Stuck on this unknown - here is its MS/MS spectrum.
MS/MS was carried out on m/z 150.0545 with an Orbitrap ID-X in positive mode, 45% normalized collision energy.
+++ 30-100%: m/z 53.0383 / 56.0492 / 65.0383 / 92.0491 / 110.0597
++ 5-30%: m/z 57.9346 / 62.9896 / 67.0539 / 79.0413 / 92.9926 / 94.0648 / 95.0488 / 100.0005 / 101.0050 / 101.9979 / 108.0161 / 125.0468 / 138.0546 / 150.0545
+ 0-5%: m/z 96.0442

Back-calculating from [M+H-H2O]+, 150.0545 + 17.0033 yields a neutral mass of 167.0578 Da.
Within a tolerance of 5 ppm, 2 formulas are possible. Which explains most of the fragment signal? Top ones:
C8H9NO3 -2.7 ppm, 86%
C8H9NO3 explains the most fragment signal, so it is taken as the formula (-2.7 ppm, 5 rings plus double bonds).
Fragments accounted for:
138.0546 C7H8NO2+, loss of C
125.0468 C6H7NO2+, loss of C2H
110.0597 C6H8NO+, loss of C2O
96.0442 C5H6NO+, loss of C3H2O
94.0648 C6H8N+, loss of C2O2
92.0491 C6H6N+, loss of C2H2O2
79.0413 C5H5N+, loss of C3H3O2
Best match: Cc1ccc(C(=O)O)c(=O)n1C [C8H9NO3]
